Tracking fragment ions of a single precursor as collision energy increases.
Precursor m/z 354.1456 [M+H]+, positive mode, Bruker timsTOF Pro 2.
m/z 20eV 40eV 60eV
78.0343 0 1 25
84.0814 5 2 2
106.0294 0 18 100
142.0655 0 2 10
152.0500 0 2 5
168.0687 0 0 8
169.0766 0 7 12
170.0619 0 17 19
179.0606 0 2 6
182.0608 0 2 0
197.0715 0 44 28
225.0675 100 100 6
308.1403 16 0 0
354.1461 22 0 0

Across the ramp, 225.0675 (C13H9N2O2+) is the base peak at the low end and 106.0294 (C6H4NO+) at the high end.
Formula: C19H19N3O4
Smiles: O=C(Nc1cccc(C(=O)N2CCCCC2C(=O)O)c1)c1cccnc1
